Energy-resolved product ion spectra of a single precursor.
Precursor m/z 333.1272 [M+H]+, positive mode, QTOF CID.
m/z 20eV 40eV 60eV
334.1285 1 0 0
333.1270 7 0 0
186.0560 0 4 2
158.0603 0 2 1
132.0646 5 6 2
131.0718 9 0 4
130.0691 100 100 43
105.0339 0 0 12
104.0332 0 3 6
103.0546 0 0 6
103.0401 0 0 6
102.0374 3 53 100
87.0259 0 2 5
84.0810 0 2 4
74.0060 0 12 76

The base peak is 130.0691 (C6H12NS+) when the collision energy is low and 102.0374 (C4H8NS+) when it is high.
{"fragments": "130.0691 C6H12NS+; 102.0374 C4H8NS+; 74.0060 C2H4NS+", "formula": "C17H20N2O3S", "smiles": "Cc1nc(C(=O)OCCN2CCSCC2)c(-c2ccccc2)o1"}
